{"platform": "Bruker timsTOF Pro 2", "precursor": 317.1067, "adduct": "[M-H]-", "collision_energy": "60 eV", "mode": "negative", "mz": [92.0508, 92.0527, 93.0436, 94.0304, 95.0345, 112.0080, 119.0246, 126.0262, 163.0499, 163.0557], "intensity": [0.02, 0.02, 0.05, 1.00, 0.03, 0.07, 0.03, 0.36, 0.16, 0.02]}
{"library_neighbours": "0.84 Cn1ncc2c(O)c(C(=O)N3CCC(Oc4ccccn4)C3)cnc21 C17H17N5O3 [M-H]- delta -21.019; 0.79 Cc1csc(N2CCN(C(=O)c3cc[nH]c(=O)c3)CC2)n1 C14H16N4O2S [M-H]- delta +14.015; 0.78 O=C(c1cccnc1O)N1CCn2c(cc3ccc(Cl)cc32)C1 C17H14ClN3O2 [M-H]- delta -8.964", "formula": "C15H18N4O2S", "fragments": "163.0499 C8H7N2O2-; 126.0262 C5H6N2S-; 119.0246 C6H3N2O-; 112.0080 C4H4N2S-; 94.0304 C5H4NO-", "name": "3-[4-(4,5-dimethyl-1,3-thiazol-2-yl)piperazine-1-carbonyl]pyridin-2-ol", "smiles": "Cc1nc(N2CCN(C(=O)c3cccnc3O)CC2)sc1C"}
